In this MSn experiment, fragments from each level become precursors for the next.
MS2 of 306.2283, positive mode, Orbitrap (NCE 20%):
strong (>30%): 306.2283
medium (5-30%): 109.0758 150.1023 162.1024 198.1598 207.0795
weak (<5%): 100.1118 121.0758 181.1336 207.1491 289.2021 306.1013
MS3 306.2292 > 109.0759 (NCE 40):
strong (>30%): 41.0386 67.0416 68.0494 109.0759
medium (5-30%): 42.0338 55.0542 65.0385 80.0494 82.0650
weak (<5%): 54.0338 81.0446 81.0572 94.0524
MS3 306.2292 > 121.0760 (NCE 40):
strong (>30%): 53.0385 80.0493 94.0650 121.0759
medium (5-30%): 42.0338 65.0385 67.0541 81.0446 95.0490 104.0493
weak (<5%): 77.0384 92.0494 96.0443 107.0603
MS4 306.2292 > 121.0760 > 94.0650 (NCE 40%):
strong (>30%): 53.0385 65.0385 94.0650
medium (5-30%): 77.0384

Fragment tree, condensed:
C16H28N5O+ -(C10H19N3O)-> C6H9N2+
C16H28N5O+ -(C9H19N3O)-> C7H9N2+ -(CHN)-> C6H8N+
{"adduct": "[M+H]+", "formula": "C16H27N5O", "smiles": "Cn1cncc1C1CN(CC(=O)N2CCCCCC2)CC1N"}
